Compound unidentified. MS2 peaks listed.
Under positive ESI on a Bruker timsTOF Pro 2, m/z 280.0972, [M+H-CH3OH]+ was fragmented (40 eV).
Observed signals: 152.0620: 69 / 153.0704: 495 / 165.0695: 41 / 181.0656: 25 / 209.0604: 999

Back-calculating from [M+H-CH3OH]+, 280.0972 + 31.0189 yields a neutral mass of 311.1161 Da.
Against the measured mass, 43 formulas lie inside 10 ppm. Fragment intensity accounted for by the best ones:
C9H19FN5O4P +0.9 ppm, 100%
C18H17NO4 +1.2 ppm, 97%
C8H15F2N7O4 +2.5 ppm, 100%
C10H21N3O6S +3.3 ppm, 100%
C11H14FN7O3 +6.2 ppm, 100%
Tied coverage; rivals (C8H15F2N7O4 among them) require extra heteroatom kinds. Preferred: C18H17NO4, +1.2 ppm, RDBE 11.
Explained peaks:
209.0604 C14H9O2+, loss of C3H5NO
165.0695 C13H9+, loss of C4H5NO3
153.0704 C12H9+, loss of C5H5NO3
152.0620 C12H8+, loss of C5H6NO3
Interpreted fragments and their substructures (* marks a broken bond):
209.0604 *C(=O)c1oc2c(ccc3ccccc32)c1C
Verdict: COC(=O)CCNC(=O)c1oc2c(ccc3ccccc32)c1C (formula C18H17NO4).
Isomeric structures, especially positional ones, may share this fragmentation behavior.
